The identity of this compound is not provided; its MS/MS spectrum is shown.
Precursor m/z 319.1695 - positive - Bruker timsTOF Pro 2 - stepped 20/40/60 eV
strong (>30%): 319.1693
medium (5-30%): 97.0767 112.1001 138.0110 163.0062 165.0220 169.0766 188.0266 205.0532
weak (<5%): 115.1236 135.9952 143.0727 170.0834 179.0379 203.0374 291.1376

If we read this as [M+H]+, the neutral should be 319.1695 - 1.0073 = 318.1622 Da.
10 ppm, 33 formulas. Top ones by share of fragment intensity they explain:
C12H20F2N6O2 +2.0 ppm, 74%
C17H23ClN4 +3.5 ppm, 97%
C15H19FN6O +5.6 ppm, 80%
The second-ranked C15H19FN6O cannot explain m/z 163.0062, whereas C17H23ClN4 assigns it as C8H4ClN2+.
Note: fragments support C17H23ClN4 best. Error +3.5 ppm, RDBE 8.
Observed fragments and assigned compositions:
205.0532 C11H10ClN2+, loss of C6H14N2
188.0266 C11H7ClN+, loss of C6H17N3
169.0766 C11H9N2+, loss of C6H15ClN2
165.0220 C8H6ClN2+, loss of C9H18N2
163.0062 C8H4ClN2+, loss of C9H20N2
138.0110 C7H5ClN+, loss of C10H19N3
115.1236 C6H15N2+, loss of C11H9ClN2
112.1001 C6H12N2+, loss of C11H12ClN2
97.0767 C5H9N2+, loss of C12H15ClN2
Cleaved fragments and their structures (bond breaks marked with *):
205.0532 *C1CCN(c2cc(Cl)ccc2C#N)C1
169.0766 *c1ccc(C#N)c(N2CCC(*)C2)c1
138.0110 *c1cc(Cl)ccc1C#N
115.1236 *N1CCN(CC)CC1
Name: 4-chloro-2-[3-(4-ethylpiperazin-1-yl)pyrrolidin-1-yl]benzonitrile; Formula: C17H23ClN4; SMILES: CCN1CCN(C2CCN(c3cc(Cl)ccc3C#N)C2)CC1
